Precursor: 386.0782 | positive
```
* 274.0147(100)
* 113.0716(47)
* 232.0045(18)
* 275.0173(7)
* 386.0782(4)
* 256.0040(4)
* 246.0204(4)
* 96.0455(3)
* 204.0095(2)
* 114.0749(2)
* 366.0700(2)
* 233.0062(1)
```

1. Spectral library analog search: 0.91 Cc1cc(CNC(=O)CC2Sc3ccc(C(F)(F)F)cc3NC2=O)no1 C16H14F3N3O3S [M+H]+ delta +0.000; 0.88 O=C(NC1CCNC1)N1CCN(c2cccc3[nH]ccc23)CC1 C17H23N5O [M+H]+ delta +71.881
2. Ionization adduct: [M+H]+
3. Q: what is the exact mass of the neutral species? 385.0708
4. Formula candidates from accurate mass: C11H20N3O8PS (+0.1 ppm), C16H14F3N3O3S (+0.3 ppm), C12H23Cl2F2NO4S (+4.2 ppm), C21H20ClNS2 (-4.3 ppm), C17H21FNO2PS2 (-6.8 ppm); 175 CHNOPSFCl formulas within 10 ppm
5. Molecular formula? C16H14F3N3O3S
6. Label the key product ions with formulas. 274.0147 C11H7F3NO2S+, 232.0045 C9H5F3NOS+, 113.0716 C5H9N2O+
7. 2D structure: Cc1cc(CNC(=O)CC2Sc3ccc(C(F)(F)F)cc3NC2=O)on1
8. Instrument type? Bruker timsTOF Pro 2
9. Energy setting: 20 eV
10. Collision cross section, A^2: 189.8
